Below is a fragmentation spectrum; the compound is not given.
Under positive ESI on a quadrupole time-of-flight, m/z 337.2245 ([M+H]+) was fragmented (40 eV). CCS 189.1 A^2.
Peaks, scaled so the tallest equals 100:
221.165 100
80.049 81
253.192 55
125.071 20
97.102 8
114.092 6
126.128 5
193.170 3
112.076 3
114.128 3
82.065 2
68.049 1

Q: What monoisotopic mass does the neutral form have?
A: 336.2161
Q: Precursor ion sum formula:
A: C17H29N4O3+
Q: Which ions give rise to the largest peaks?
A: 253.192 C14H25N2O2+, 221.165 C13H21N2O+, 193.170 C12H21N2+, 126.128 C8H16N+, 125.071 C6H9N2O+, 114.092 C6H12NO+, 97.102 C7H13+, 80.049 C5H6N+
Q: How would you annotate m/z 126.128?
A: C8H16N+
Q: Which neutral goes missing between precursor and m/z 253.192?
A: C3H4N2O
Q: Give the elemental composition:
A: C17H28N4O3
Q: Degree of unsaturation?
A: 6
Q: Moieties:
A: amide, methoxy, tertiary amine, pyrrolidine
Q: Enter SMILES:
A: COC1CC(c2nnc(C)o2)N(CC(=O)NCC2CCCCC2)C1
